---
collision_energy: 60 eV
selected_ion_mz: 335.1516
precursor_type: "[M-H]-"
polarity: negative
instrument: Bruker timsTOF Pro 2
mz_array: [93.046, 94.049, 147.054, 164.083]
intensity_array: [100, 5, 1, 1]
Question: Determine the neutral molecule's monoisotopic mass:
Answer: 336.1586
Question: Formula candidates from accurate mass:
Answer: C19H20N4O2 (+0.7 ppm), C19H28OS2 (+2.1 ppm), C14H26FN2O4P (-7.6 ppm); 44 CHNOPSFCl formulas within 10 ppm
Question: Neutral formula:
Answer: C19H20N4O2
Question: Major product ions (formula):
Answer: 93.046 C5H5N2-
Question: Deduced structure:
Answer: C(CC(=O)Nc1ccncc1)NC(=O)Cn1cc(C)c2ccccc21
